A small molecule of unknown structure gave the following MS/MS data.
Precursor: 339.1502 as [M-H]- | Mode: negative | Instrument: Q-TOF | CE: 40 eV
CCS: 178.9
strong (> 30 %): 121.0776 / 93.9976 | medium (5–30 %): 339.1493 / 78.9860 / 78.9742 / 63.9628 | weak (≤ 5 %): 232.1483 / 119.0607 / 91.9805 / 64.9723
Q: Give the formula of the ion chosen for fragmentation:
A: C15H23N4O3S-
Q: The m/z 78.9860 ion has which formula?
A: CH3O2S-
Q: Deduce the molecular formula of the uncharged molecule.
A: C15H24N4O3S
Q: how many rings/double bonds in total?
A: 6
Q: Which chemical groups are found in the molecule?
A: amide; sulfonamide; piperidine; pyrazole
Q: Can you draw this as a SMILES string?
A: CS(=O)(=O)NCC1CCN(C(=O)c2cnn3c2CCCC3)CC1
